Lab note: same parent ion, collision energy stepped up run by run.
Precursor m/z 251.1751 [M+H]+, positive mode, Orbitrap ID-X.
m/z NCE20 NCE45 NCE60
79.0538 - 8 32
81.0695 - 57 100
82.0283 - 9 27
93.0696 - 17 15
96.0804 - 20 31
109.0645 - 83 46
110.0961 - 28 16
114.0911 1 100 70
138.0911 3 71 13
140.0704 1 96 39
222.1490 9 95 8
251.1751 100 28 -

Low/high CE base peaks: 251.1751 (C14H23N2O2+) / 81.0695 (C6H9+).
1. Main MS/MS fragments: 222.1490 C13H20NO2+, 140.0704 C7H10NO2+, 138.0911 C8H12NO+, 114.0911 C6H12NO+, 110.0961 C7H12N+, 109.0645 C7H9O+, 96.0804 C6H10N+, 93.0696 C7H9+
2. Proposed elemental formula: C14H22N2O2
3. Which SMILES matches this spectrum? O=C(C1CC12CCNCC2)N1CC2CCC(C1)O2
4. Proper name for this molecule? 3-{6-azaspiro[2.5]octane-1-carbonyl}-8-oxa-3-azabicyclo[3.2.1]octane
